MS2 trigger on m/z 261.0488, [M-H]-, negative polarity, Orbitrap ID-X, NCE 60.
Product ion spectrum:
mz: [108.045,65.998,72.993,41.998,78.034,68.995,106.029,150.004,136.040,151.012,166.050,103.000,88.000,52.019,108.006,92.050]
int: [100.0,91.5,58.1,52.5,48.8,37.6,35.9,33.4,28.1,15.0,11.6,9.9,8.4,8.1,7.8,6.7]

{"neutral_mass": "262.0565", "precursor_ion": "C10H8F3N2O3-", "fragments": "108.045 C6H6NO-; 65.998 C3NO-; 41.998 CNO-", "diagnostic_ions": "41.998 = cyanate", "formula": "C10H9F3N2O3", "rdbe": "6", "groups": "amide; trifluoromethyl", "smiles": "O=C(Nc1cc(C(F)(F)F)no1)C1C2COCC21"}
